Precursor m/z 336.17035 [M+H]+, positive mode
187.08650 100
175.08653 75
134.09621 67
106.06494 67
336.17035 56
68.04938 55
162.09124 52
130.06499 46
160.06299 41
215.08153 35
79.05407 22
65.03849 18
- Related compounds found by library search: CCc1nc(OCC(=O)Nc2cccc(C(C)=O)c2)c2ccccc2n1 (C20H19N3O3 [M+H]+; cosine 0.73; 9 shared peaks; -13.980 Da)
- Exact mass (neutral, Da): 335.1634
- Formula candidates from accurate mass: C20H21N3O2 (-0.9 ppm), C17H25ClF3N (+0.9 ppm), C14H26ClF4NO (-2.5 ppm), C13H21N9S (-3.0 ppm), C14H27Cl2N5 (-3.8 ppm); 18 CHNOPSFCl formulas within 5 ppm
- What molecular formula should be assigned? C20H21N3O2
- Fragment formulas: 187.08650 C11H11N2O+, 175.08653 C10H11N2O+, 134.09621 C9H12N+, 106.06494 C7H8N+, 68.04938 C4H6N+
- Structure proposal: CCc1nc(OCC(=O)N(CC)c2ccccc2)c2ccccc2n1
- Which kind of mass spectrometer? Orbitrap ID-X, MSn scans merged into one pseudo-MS2
- Which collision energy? stepped or merged NCE 20/30/40/60
